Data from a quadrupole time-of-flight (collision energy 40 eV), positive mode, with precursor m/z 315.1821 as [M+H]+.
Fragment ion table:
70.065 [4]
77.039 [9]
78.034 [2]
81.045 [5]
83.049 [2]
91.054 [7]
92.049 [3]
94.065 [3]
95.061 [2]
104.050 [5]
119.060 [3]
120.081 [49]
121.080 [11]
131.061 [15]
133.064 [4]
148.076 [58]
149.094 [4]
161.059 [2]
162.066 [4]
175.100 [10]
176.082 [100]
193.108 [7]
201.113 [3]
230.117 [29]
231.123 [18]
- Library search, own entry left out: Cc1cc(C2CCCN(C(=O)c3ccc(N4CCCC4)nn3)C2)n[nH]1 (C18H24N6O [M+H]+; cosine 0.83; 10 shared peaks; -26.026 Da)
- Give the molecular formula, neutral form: C17H22N4O2
- Which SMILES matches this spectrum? n1nc(N2CCCC2)ccc1C(=O)NC(C#C)C1CCOCC1
